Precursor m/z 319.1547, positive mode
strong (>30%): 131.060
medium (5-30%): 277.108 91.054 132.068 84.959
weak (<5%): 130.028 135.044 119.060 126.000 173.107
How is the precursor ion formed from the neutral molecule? [M+H]+. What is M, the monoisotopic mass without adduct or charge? 318.1481. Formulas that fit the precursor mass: C9H24F2N6S2 (+0.7 ppm), C10H24ClFN4O4 (+1.3 ppm), C19H18N4O (-2.0 ppm), C8H23FN6O4S (-3.5 ppm); 21 CHNOPSFCl formulas within 5 ppm. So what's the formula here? C19H18N4O. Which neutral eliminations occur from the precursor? C3H6 (propene) to 277.108. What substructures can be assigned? amide; nitrile; benzene ring; imidazole. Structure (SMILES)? c1(C#N)ccc(C(=O)NCc2ccc3c(c2)ncn3C(C)C)cc1. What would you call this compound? 4-CYANO-N-{[1-(PROPAN-2-YL)-1H-1,3-BENZODIAZOL-5-YL]METHYL}BENZAMIDE. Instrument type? Orbitrap ID-X. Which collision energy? 60% (normalized).
